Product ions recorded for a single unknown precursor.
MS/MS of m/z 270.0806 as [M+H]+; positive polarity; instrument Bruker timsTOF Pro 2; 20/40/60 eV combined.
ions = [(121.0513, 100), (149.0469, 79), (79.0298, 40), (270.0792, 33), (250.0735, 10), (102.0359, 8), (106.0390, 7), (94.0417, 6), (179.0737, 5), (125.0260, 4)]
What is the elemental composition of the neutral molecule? C10H9F2N5O2. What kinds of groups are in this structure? amide. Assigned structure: CC(F)(F)CNC(=O)c1nc(-c2cnccn2)no1.
